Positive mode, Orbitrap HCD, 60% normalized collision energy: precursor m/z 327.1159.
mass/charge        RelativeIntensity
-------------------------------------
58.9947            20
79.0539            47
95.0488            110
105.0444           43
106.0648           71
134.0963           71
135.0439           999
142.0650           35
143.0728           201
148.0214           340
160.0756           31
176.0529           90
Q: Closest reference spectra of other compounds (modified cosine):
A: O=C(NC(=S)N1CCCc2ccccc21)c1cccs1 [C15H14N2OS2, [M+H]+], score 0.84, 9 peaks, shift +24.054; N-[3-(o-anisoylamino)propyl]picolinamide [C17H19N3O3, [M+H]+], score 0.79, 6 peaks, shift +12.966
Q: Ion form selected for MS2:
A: [M+H]+
Q: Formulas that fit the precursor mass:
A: C18H18N2O2S (-0.8 ppm), C15H22ClF3S (+1.0 ppm), C10H22N4O4S2 (+1.2 ppm); 32 CHNOPSFCl formulas within 5 ppm
Q: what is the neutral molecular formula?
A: C18H18N2O2S
Q: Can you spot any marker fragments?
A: 135.0439 = methylenedioxybenzyl or methoxybenzoyl
Q: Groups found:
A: amide, methoxy, aniline nitrogen, benzene ring
Q: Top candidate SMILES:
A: C1CCc2ccccc2N1C(=S)NC(=O)c1ccccc1OC
